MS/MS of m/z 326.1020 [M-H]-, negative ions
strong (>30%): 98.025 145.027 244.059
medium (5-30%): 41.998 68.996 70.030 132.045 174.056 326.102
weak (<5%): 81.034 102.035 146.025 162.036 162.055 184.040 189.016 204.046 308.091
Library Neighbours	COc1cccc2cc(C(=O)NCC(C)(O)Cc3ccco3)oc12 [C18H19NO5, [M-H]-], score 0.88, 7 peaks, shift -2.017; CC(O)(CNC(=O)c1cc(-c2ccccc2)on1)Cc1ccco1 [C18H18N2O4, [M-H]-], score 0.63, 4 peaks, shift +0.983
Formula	C16H16F3NO3
Precursor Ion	C16H15F3NO3-
Fragments	244.059 C11H9F3NO2-, 145.027 C7H4F3-, 132.045 C8H6NO-, 98.025 C4H4NO2-, 70.030 C3H4NO-
Diagnostic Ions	41.998 = cyanate
Groups	amide, alcohol, benzene ring, furan, trifluoromethyl
Smiles	CC(O)(CNC(=O)c1ccccc1C(F)(F)F)Cc1ccco1
Instrument	Orbitrap ID-X, MSn scans merged into one pseudo-MS2
Collision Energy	stepped or merged NCE 20/30/40/60
